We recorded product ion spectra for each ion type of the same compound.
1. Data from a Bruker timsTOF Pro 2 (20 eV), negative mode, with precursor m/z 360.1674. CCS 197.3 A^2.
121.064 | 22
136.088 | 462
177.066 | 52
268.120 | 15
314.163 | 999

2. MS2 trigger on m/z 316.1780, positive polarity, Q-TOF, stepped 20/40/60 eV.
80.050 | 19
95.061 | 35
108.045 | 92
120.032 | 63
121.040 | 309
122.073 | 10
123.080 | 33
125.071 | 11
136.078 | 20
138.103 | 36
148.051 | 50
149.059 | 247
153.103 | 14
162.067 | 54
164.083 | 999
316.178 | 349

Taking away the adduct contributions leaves 315.1692 from 360.1674 as [M+HCOO]-; 315.1707 from 316.1780 as [M+H]+.
1. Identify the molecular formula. C16H21N5O2
2. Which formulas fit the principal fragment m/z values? from the [M+H]+ precursor, 164.083 C8H10N3O+; 162.067 C8H8N3O+; 148.051 C7H6N3O+; 121.040 C6H5N2O+; 108.045 C6H6NO+
3. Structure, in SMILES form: O=C(NCc1cccnc1OCC)Nc1ccc(N(C)C)nc1
4. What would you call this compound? 1-[6-(dimethylamino)pyridin-3-yl]-3-[(2-ethoxypyridin-3-yl)methyl]urea
